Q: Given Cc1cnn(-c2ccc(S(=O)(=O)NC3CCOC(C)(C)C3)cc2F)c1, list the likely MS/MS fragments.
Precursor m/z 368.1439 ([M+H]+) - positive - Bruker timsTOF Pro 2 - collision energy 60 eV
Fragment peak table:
30-100%: 176.0754 175.0677 148.0565. 5-30%: 256.0567 191.0624 155.0614 135.0410 128.0507.
